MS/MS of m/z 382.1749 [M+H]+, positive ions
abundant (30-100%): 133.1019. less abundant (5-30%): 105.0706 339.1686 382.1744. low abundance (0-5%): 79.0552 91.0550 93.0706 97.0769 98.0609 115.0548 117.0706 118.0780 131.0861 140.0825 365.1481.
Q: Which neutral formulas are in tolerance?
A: C19H22F3N3O2 (+3.2 ppm), C18H33Cl2NOS (+4.3 ppm), C12H19F4N9O (+7.2 ppm); 80 CHNOPSFCl formulas within 10 ppm
Q: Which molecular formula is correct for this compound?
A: C19H22F3N3O2
Q: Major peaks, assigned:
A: 365.1481 C19H20F3N2O2+; 339.1686 C18H22F3N2O+
Q: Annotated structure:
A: Cc1cc(C)c(CC(C(=O)Nc2cc(C(N)=O)n(C)c2)C(F)(F)F)c(C)c1
Q: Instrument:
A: Bruker timsTOF Pro 2
Q: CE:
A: stepped 20/40/60 eV
Q: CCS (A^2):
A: 185.4
